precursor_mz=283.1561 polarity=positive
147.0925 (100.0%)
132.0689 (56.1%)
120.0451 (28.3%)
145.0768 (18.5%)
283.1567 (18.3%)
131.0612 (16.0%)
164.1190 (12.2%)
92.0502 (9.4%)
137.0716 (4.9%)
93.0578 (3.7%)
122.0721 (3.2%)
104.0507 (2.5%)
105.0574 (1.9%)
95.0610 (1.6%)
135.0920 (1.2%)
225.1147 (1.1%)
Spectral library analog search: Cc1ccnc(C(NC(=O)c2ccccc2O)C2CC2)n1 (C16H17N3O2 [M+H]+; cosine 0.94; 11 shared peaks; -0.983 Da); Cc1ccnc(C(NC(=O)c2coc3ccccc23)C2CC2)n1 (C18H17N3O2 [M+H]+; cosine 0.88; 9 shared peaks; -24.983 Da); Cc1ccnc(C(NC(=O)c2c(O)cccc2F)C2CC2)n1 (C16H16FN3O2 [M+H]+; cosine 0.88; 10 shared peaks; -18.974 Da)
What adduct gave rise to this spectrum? [M+H]+
Top-ranked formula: C16H18N4O
MS2 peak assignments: 147.0925 C9H11N2+; 132.0689 C8H8N2+; 120.0451 C7H6NO+
Can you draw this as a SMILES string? Cc1ccnc(C(NC(=O)Cc2cccnc2)C2CC2)n1
Which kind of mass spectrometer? Bruker timsTOF Pro 2
Which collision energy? stepped 20/40/60 eV
CCS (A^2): 176.9
